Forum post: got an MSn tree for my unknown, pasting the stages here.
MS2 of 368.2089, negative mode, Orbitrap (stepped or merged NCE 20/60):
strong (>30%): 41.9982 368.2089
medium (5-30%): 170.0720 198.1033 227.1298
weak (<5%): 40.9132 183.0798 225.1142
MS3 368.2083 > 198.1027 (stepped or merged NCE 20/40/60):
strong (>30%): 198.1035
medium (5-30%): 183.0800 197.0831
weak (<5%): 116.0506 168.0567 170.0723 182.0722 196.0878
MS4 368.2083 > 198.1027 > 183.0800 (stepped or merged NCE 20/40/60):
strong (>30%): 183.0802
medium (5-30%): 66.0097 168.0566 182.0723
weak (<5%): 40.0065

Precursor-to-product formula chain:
C20H26N5O2- -(C8H14N2O2)-> C12H12N3- -(CH3)-> C11H9N3-
Q: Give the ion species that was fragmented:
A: [M-H]-
Q: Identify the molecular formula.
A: C20H27N5O2
Q: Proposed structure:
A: CN(C(=O)N1CCC(c2nc(-c3ccccc3)n[nH]2)CC1)C1CCOCC1
